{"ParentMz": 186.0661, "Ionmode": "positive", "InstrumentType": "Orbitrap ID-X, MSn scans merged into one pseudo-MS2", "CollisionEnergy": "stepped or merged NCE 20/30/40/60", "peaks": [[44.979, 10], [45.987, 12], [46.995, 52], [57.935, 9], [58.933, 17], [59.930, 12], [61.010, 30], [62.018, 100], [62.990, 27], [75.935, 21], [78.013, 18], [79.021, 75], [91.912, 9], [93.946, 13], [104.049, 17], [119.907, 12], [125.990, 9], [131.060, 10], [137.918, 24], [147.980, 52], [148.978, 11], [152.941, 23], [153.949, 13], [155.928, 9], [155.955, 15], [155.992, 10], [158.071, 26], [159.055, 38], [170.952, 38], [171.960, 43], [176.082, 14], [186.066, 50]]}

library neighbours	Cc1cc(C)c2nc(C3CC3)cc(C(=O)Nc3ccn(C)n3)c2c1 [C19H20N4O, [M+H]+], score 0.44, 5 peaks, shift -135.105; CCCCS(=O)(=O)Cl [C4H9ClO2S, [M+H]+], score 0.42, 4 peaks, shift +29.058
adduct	[M+H-H2O]+
candidate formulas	C10H9N3O2 (-0.4 ppm), C5H10ClN7 (+3.8 ppm), C5H12F3N3S (-5.0 ppm); 4 CHNOPSFCl formulas within 5 ppm
formula	C10H9N3O2
smiles	Cn1cc(-c2ncccc2C(=O)O)cn1
